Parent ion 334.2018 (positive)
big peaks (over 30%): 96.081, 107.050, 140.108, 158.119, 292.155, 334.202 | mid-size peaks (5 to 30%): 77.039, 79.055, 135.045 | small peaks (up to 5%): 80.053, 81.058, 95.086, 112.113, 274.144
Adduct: [M+H]+
Formula: C19H27NO4
Fragments: 292.155 C16H22NO4+, 158.119 C8H16NO2+, 140.108 C8H14NO+, 135.045 C8H7O2+, 107.050 C7H7O+, 96.081 C6H10N+, 79.055 C6H7+, 77.039 C6H5+
Name: 3-(1-{2-[2-(propan-2-yloxy)phenyl]acetyl}piperidin-3-yl)propanoic acid
Smiles: CC(C)Oc1ccccc1CC(=O)N1CCCC(CCC(=O)O)C1
Instrument: Bruker timsTOF Pro 2
Collision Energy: stepped 20/40/60 eV
Ccs: 180.3
